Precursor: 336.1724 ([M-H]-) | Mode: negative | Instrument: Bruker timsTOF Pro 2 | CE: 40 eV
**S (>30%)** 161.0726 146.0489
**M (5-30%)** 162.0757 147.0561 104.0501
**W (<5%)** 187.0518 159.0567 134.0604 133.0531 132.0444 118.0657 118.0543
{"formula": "C20H23N3O2", "fragments": "161.0726 C9H9N2O-; 146.0489 C8H6N2O-; 133.0531 C8H7NO-; 104.0501 C7H6N-", "smiles": "Cc1cc(C)n(CC(=O)NC(c2ccccc2)C(C)C)c(=O)c1C#N"}
